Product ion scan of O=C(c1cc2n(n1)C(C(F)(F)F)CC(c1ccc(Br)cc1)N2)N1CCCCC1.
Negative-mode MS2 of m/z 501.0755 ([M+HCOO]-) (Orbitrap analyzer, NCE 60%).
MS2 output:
44.998|20
78.918|40
229.109|3
359.051|100
415.058|7
